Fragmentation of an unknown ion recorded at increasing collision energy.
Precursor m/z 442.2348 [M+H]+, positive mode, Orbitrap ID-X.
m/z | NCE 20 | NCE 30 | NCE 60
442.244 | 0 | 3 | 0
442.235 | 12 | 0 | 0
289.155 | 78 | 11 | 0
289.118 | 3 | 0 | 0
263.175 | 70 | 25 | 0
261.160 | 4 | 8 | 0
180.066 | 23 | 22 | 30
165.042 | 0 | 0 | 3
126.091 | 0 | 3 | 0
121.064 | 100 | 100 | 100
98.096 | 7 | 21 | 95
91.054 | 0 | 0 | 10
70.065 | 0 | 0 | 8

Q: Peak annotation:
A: 289.155 C16H21N2O3+, 263.175 C15H23N2O2+, 180.066 C9H10NO3+, 121.064 C8H9O+, 98.096 C6H12N+, 91.054 C7H7+
Q: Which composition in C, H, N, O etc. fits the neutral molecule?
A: C24H31N3O5
Q: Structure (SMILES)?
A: COc1cccc(CNC(=O)C2(C)CCCN(C(=O)Nc3cc(OC)cc(OC)c3)C2)c1
Q: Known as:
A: N1-(3,5-DIMETHOXYPHENYL)-N3-[(3-METHOXYPHENYL)METHYL]-3-METHYLPIPERIDINE-1,3-DICARBOXAMIDE
